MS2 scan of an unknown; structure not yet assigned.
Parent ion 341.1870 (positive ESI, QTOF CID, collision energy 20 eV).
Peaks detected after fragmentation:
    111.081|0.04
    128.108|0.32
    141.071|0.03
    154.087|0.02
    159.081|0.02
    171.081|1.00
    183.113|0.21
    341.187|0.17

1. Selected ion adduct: [M+H]+
2. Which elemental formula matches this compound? C20H24N2O3
3. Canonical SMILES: COc1ccc2ccccc2c1CNC(=O)NC1CC2OCCCC12
4. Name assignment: 1-[(2-methoxynaphthalen-1-yl)methyl]-3-{2-oxabicyclo[4.2.0]octan-7-yl}urea
